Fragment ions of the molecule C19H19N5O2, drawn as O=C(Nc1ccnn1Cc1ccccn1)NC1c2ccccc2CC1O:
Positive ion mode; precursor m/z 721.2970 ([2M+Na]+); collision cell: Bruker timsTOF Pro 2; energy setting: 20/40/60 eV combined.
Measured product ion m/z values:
strong (>30%): 372.1438
medium (5-30%): 223.0609
weak (<5%): 223.0516
CCS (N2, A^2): 261.3
